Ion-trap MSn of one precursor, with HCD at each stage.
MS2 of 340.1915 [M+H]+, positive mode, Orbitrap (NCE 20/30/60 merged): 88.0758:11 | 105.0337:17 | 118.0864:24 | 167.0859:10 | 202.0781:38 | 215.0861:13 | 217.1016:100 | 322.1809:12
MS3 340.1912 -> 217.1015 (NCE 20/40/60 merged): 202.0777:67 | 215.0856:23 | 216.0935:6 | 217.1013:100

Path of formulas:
C21H26NO3+ -(C4H13NO3)-> C17H13+
{"formula": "C21H25NO3", "smiles": "OCCN(CC#CCC(O)(c1ccccc1)c1ccccc1)CCO"}
